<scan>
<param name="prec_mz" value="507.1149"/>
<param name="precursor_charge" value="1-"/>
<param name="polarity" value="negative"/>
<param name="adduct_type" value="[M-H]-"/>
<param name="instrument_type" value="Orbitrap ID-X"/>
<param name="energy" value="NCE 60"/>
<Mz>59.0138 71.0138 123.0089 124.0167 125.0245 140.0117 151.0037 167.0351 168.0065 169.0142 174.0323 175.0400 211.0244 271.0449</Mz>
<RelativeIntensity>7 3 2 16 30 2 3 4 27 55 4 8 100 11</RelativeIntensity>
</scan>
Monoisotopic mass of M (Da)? 508.1217
PRECURSOR_FORMULA: C23H23O13-
Fragmentation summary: 211.0244 C9H7O6-, 169.0142 C7H5O5-, 125.0245 C6H5O3-
Peak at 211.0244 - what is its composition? C9H7O6-
The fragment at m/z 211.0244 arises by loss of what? C14H16O7
What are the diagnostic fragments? 169.0142 = gallate, 59.0138 = acetate or sugar cross-ring ion
Provide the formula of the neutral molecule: C23H24O13
How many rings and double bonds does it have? 12
Is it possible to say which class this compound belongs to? Benzoic acids and derivatives
Functional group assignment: ester; ketone; phenol; alcohol; glycoside; benzene ring
What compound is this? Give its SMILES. O=C(OCC1OC(OC2CCC(=O)c3c(O)ccc(O)c32)C(O)C(O)C1O)c1cc(O)c(O)c(O)c1
